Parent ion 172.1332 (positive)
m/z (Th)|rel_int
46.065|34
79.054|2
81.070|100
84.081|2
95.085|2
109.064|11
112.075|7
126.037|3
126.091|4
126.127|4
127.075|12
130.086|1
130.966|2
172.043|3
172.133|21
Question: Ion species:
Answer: [M+H]+
Question: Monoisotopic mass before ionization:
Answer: 171.1259
Question: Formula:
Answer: C9H17NO2
Question: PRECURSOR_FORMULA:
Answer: C9H18NO2+
Question: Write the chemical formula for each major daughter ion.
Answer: 127.075 C7H11O2+, 112.075 C6H10NO+, 109.064 C7H9O+, 81.070 C6H9+, 46.065 C2H8N+
Question: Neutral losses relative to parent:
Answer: C2H7N (dimethylamine or ethylamine) to 127.075
Question: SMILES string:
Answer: C1CC(C(=O)O)CC(N(C)C)C1
Question: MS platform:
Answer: Orbitrap ID-X
Question: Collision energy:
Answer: NCE 30%
